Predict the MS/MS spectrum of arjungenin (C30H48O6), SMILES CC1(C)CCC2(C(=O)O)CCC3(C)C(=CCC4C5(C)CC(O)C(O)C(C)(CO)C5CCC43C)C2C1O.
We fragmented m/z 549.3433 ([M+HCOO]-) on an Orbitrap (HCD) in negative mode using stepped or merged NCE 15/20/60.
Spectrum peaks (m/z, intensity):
503.338; 100 [C30H47O6-] / 473.326; 2 [C29H45O5-] / 457.331; 5 [C29H45O4-] / 453.300; 10 [C29H41O4-] / 441.336; 3 [C29H45O3-] / 421.310; 14 [C29H41O2-] / 409.310; 40 [C28H41O2-] / 403.299; 3 [C29H39O-] / 401.284; 3 / 393.316; 3 [C28H41O-] / 391.300; 6 [C28H39O-] / 379.300; 8 [C27H39O-] / 73.029; 2 [C3H5O2-]
